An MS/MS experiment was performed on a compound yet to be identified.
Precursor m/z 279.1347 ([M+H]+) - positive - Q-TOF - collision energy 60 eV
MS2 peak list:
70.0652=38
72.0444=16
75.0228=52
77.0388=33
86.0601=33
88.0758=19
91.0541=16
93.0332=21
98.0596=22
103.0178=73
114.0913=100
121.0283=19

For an [M+H]+ ion, the uncharged species has mass 279.1347 - 1.0073 = 278.1274 Da.
Even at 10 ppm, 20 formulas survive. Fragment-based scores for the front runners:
C15H14N6 -2.1 ppm, 84%
C14H18N2O4 +2.8 ppm, 100%
C12H15FN6O -6.2 ppm, 100%
C8H19N6O3P +6.5 ppm, 67%
C14H19ClN4 -8.6 ppm, 88%
Parsimony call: C14H18N2O4 (+2.8 ppm, RDBE 7) beats C12H15FN6O, which covers the fragments equally but needs more heteroatom kinds.
Major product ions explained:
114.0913 C6H12NO+, loss of C8H7NO3
103.0178 C7H3O+, loss of C7H16N2O3
98.0596 C5H8NO+, loss of C9H11NO3
86.0601 C4H8NO+, loss of C10H11NO3
77.0388 C6H5+, loss of C8H14N2O4; phenyl
75.0228 C6H3+, loss of C8H16N2O4
70.0652 C4H8N+, loss of C10H11NO4
Final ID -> CC(Oc1ccc(C(N)=O)cc1)C(=O)N1CCOCC1 | C14H18N2O4
